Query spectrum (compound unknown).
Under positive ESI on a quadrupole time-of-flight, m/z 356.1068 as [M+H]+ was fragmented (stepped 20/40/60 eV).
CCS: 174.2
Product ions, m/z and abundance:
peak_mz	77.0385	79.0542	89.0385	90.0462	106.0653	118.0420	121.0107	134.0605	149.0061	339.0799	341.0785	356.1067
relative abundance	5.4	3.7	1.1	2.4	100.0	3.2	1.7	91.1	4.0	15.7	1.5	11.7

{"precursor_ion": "C18H18N3O3S+", "fragments": "339.0799 C18H15N2O3S+, 149.0061 C8H5OS+, 134.0605 C8H8NO+, 106.0653 C7H8N+, 77.0385 C6H5+", "diagnostic_ions": "77.0385 = phenyl", "formula": "C18H17N3O3S", "rdbe": "12", "smiles": "CCOc1ccccc1-c1nnc(SCc2ccc(C(N)=O)cc2)o1"}
